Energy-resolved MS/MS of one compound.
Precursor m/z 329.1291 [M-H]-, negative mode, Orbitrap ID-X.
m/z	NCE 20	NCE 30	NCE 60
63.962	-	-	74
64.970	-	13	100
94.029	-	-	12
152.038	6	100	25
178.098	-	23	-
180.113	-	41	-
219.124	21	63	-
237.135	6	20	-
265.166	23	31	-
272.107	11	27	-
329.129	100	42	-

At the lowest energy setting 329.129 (C13H21N4O4S-) is the base peak; at the highest, 64.970 (HO2S-) is.
{"formula": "C13H22N4O4S", "smiles": "CCOCCNS(=O)(=O)c1cccc(N(C)CC(=O)NC)n1"}
